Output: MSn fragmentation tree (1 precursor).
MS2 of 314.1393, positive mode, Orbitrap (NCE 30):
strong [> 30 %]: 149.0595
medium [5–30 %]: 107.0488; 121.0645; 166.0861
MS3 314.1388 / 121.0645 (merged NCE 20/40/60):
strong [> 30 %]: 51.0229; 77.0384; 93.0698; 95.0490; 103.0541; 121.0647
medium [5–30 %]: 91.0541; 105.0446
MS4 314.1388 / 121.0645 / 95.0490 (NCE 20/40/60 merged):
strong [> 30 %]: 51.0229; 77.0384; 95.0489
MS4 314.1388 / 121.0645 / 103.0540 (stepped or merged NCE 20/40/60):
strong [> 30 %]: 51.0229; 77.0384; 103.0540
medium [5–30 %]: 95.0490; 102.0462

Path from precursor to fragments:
C18H20NO4+, minus C10H11NO3 gives C8H9O+, minus C2H2 gives C6H7O+
C18H20NO4+, minus C10H11NO3 gives C8H9O+, minus H2O gives C8H7+
1. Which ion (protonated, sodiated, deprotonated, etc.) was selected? [M+H]+
2. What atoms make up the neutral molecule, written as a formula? C18H19NO4
3. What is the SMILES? O=C(NCCc1ccc2c(c1)OCO2)c1ccccc1CCO
